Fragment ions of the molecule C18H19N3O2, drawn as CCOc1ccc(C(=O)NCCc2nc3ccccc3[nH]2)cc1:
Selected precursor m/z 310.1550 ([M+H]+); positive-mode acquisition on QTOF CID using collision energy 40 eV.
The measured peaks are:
       mz      Int.
-------------------
   92.050         3
   93.034        10
  121.029       100
  145.076        86
  149.060        48
Collision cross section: 180.2
